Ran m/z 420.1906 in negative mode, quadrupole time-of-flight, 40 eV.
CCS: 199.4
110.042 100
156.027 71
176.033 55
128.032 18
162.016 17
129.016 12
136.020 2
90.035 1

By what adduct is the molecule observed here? [M-H]-. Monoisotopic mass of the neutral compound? 421.1977. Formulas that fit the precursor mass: C22H26F3N3O2 (+0.4 ppm), C16H28FN5O7 (+1.4 ppm), C21H34ClF2NOS (-9.2 ppm); 111 CHNOPSFCl formulas within 10 ppm. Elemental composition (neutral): C22H26F3N3O2. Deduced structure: CC1CCCN(Cc2ccccc2CNC(=O)Cn2cc(C(F)(F)F)ccc2=O)C1.
